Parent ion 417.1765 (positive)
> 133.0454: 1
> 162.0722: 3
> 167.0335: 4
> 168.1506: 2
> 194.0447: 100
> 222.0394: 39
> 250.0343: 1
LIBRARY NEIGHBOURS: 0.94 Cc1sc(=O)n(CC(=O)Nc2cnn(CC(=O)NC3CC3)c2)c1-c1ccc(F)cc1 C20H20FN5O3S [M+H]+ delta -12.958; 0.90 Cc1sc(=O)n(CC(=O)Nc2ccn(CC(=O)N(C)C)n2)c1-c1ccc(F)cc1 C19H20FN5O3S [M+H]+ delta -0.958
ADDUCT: [M+H]+
CANDIDATE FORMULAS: C14H25N8O5P (+1.6 ppm), C21H25FN4O2S (+2.4 ppm), C11H26F5N6O3P (-7.7 ppm), C17H28N4O6S (-9.0 ppm); 148 CHNOPSFCl formulas within 10 ppm
FORMULA: C21H25FN4O2S
PRECURSOR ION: C21H26FN4O2S+
FRAGMENTS: 222.0394 C11H9FNOS+, 194.0447 C10H9FNS+
SMILES: c1(C)sc(=O)n(CC(=O)Nc2cnn(CC(C)C)c2CC)c1-c1ccc(F)cc1
INSTRUMENT: Bruker timsTOF Pro 2
COLLISION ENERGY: 40 eV
CCS: 204.9
